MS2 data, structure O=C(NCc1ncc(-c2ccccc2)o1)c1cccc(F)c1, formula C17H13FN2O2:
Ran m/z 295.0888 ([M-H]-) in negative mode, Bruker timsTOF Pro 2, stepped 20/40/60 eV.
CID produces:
dominant (over 30%): 144.0460, 295.0886 | intermediate (5 to 30%): 65.9991, 102.0362 | minor (up to 5%): 126.0340, 189.0473
CCS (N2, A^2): 173.8
